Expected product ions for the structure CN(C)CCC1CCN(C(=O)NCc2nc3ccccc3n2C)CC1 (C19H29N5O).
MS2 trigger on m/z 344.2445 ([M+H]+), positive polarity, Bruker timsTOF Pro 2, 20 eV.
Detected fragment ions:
large (>30%)	157.171 [C9H21N2+],188.083 [C10H10N3O+]
medium (5-30%)	112.113 [C7H14N+],344.244 [C19H30N5O+]
Ion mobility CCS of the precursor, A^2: 190.1
